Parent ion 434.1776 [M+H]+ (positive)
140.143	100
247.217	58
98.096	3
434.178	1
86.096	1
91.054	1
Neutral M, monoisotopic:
433.1688
Based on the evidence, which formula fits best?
C23H29Cl2N3O
PRECURSOR_FORMULA:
C23H30Cl2N3O+
What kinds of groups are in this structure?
tertiary amine; urea; benzene ring; piperidine; aryl chloride
Enter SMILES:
CCCCN1CCC(N(Cc2ccccc2)C(=O)Nc2ccc(Cl)c(Cl)c2)CC1
Can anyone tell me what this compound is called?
NAcM-OPT
Instrument:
Orbitrap ID-X
CE:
NCE 30%
